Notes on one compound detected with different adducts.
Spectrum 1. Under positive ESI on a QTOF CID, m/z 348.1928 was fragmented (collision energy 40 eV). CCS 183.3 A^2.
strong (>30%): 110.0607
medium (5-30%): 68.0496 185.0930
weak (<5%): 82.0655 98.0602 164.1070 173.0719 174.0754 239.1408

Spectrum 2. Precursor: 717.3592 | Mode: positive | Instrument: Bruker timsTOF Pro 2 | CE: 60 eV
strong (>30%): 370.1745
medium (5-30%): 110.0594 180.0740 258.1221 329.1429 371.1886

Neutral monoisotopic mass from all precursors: 347.1855 from 348.1928 as [M+H]+, 347.1850 from 717.3592 as [2M+Na]+.
1. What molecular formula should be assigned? C18H25N3O4
2. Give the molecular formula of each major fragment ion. from the [2M+Na]+ precursor, 370.1745 C18H25N3NaO4+, 258.1221 C12H17N3NaO2+, 110.0594 C6H8NO+
3. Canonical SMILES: o1nc(C)c(CN(Cc2c(C)noc2C)C(=O)COCC2CC2)c1C
